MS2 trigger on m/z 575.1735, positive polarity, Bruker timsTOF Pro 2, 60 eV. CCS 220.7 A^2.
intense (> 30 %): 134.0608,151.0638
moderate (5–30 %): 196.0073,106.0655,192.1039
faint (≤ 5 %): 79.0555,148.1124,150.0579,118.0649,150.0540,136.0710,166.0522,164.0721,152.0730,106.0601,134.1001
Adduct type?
[2M+H]+
Based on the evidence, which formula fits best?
C12H17NO5S
Assigned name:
4-(2-methoxypropanesulfonamido)-3-methylbenzoic acid
SMILES:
COC(C)CS(=O)(=O)Nc1ccc(C(=O)O)cc1C
